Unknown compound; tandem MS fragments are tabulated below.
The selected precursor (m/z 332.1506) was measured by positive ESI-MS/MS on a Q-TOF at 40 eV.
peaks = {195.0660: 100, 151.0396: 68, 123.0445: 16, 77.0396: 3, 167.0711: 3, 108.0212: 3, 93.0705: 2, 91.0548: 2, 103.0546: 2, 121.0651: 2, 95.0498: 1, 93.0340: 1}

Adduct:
[M+H]+
Neutral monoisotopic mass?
331.1420
What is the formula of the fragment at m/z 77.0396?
C6H5+
Which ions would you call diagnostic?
77.0396 = phenyl
Molecular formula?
C18H21NO5
Elucidated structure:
C(O)COc1cc(C(=O)N2CCCC2c2ccco2)ccc1OC
